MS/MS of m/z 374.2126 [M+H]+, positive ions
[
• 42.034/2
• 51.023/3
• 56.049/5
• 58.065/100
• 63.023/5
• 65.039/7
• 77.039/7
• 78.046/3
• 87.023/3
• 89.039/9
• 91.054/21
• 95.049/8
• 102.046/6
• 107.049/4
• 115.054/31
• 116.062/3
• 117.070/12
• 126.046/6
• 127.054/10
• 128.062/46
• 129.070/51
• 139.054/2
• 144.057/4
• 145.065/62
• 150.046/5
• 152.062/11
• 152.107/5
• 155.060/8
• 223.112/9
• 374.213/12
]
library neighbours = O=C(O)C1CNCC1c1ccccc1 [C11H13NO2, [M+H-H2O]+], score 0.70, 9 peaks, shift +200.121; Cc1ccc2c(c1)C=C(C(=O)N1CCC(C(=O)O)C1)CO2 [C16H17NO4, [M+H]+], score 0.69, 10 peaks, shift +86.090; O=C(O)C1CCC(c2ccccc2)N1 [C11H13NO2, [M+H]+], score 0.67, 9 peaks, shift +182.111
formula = C25H27NO2
fragments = 145.065 C10H9O+, 129.070 C10H9+, 128.062 C10H8+, 115.054 C9H7+, 58.065 C3H8N+
groups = phenol, secondary amine, benzene ring
smiles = c1(C(=C(CC)c2ccccc2)c2ccc(OCCNC)cc2)ccc(O)cc1
name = Endoxifen
reported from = Homo sapiens
instrument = Orbitrap ID-X, MSn scans merged into one pseudo-MS2
collision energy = merged NCE 20/30/40/60
